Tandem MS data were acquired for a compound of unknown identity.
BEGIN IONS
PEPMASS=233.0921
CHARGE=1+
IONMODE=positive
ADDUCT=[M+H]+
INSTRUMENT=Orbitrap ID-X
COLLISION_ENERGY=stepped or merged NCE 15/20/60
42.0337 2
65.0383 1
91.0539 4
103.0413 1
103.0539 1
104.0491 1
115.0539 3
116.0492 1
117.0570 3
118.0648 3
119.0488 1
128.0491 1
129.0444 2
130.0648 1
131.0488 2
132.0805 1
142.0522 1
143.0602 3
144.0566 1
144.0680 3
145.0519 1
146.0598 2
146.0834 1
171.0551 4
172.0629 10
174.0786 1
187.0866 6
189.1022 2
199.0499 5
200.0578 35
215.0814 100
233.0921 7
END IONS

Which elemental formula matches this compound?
C12H12N2O3
Report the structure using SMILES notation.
COc1ccccc1-c1nn(C)cc1C(=O)O
